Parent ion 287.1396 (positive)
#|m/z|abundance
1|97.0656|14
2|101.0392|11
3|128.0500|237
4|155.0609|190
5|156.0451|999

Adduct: [M+H]+
Formula: C16H18N2O3
Fragments: 156.0451 C10H6NO+; 155.0609 C10H7N2+; 128.0500 C9H6N+
Smiles: O=C(NC1(CO)CCOCC1)c1cccc2cccnc12
Instrument: Bruker timsTOF Pro 2
Collision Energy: 40 eV
Ccs: 168.4
